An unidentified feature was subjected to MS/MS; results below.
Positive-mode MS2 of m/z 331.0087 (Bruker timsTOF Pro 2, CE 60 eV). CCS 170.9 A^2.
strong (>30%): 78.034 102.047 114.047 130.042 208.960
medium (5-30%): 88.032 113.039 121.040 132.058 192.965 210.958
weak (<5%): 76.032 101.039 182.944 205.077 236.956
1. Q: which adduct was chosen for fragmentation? [M+H]+
2. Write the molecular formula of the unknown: C15H11BrN2O2
3. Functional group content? amide, benzene ring, pyridine, aryl bromide
4. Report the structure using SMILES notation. O=C(Nc1ccccn1)C1=Cc2cc(Br)ccc2OC1
